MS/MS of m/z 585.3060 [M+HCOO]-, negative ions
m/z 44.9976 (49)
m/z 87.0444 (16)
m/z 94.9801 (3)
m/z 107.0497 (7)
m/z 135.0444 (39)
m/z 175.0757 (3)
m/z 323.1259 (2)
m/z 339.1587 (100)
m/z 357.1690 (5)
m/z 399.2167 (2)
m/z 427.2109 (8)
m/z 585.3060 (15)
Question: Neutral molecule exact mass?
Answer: 540.3087
Question: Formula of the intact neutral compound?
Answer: C32H44O7
Question: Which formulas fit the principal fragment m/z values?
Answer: 427.2109 C25H31O6-, 357.1690 C21H25O5-, 339.1587 C21H23O4-, 135.0444 C8H7O2-, 107.0497 C7H7O-, 87.0444 C4H7O2-, 44.9976 CHO2-
Question: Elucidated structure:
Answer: CC(C)C(=O)OCC(=O)C12OC(C3CCCCC3)OC1CC1C3CCC4=CC(=O)C=CC4(C)C3C(O)CC12C
Question: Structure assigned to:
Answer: Ciclesonide
Question: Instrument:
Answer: Orbitrap ID-X
Question: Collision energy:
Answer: NCE 15/20/60 merged
